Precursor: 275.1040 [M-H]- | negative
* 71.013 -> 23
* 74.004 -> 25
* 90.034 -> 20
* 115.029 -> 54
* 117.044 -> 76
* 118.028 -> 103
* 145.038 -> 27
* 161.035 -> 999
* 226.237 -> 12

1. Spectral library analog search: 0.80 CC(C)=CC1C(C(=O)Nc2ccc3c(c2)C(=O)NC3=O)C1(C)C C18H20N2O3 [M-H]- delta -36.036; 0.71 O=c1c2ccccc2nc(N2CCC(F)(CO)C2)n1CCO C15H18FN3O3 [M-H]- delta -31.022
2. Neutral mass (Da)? 276.1110
3. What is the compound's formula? C14H16N2O4
4. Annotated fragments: 161.035 C8H5N2O2-, 117.044 C7H5N2-, 115.029 C7H3N2-
5. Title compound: propan-2-yl 3-(2,4-dioxo-1,2,3,4-tetrahydroquinazolin-3-yl)propanoate
6. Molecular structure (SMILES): CC(C)OC(=O)CCn1c(=O)[nH]c2ccccc2c1=O
7. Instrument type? Bruker timsTOF Pro 2
8. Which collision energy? 60 eV
9. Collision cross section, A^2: 162.2
